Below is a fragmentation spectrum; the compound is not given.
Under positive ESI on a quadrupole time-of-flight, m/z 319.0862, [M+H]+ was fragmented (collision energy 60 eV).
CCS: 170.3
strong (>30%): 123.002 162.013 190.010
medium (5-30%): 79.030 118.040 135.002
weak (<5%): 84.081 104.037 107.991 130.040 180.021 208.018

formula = C14H14N4O3S
smiles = O=C(O)C1CCCCN1C(=O)c1csc(-c2ncccn2)n1
name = 1-[2-(pyrimidin-2-yl)-1,3-thiazole-4-carbonyl]piperidine-2-carboxylic acid
